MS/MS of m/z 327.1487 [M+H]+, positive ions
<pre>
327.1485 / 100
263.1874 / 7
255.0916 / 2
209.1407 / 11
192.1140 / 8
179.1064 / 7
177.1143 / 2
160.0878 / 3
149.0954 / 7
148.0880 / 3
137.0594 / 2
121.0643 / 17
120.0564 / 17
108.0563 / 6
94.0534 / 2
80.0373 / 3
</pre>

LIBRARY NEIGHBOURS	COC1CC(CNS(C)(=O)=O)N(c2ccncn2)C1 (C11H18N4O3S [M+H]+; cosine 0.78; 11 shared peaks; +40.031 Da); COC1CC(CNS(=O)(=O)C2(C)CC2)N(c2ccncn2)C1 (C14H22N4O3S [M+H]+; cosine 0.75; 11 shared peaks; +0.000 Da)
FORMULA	C14H22N4O3S
PRECURSOR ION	C14H23N4O3S+
SMILES	COC1CC(CNS(=O)(=O)CC2CC2)N(c2ccncn2)C1
INSTRUMENT	Bruker timsTOF Pro 2
COLLISION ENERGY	20/40/60 eV combined
CCS	170.6
